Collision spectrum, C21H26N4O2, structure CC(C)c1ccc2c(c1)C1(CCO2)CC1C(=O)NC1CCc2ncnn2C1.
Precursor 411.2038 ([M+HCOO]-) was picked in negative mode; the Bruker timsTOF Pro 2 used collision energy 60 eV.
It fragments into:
INTENSE (> 30 %): 185.099 [C13H13O-] / 186.104 / 201.130 [C14H17O-] | MODERATE (5–30 %): 186.101 / 199.111 / 199.114 [C14H15O-] / 201.123 / 201.139 / 202.126 | FAINT (≤ 5 %): 313.067
Collision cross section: 205.0
